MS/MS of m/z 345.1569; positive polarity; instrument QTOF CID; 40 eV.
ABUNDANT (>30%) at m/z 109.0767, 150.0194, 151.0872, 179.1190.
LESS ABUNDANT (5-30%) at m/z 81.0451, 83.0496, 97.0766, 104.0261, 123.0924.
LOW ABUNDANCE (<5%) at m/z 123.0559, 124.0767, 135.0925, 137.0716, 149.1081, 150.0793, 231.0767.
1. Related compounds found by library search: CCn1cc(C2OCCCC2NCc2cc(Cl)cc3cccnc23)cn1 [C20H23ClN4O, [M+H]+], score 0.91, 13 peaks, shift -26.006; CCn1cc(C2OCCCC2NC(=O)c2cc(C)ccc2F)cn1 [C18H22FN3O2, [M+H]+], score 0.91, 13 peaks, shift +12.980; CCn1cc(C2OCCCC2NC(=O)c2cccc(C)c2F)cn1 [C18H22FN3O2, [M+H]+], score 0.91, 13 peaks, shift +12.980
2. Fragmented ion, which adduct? [M+H]+
3. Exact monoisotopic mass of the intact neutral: 344.1485
4. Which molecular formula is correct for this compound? C17H20N4O4
5. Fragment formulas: 179.1190 C10H15N2O+, 151.0872 C8H11N2O+, 150.0194 C7H4NO3+, 123.0924 C7H11N2+, 109.0767 C6H9N2+, 97.0766 C5H9N2+, 83.0496 C5H7O+, 81.0451 C4H5N2+
6. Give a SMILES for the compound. c1c(C2OCCCC2NC(=O)c2cccc([N+](=O)[O-])c2)cnn1CC
